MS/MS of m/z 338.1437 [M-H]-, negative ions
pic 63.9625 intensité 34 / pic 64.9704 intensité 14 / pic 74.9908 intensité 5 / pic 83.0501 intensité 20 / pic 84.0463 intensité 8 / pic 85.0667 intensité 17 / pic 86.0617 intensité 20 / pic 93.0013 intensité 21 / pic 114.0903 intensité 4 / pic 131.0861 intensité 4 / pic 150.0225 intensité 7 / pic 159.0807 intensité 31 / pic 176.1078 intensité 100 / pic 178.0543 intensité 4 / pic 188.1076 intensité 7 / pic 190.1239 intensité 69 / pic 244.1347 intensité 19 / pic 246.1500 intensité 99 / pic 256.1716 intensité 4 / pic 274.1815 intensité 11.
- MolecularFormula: C17H25NO4S
- Calculated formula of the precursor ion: C17H24NO4S-
- Structure, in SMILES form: CCc1ccc(CCC(=O)NCC2(O)CCS(=O)(=O)CC2)cc1
- Instrument: Bruker timsTOF Pro 2
- Which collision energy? 40 eV
- Collision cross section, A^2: 184.8
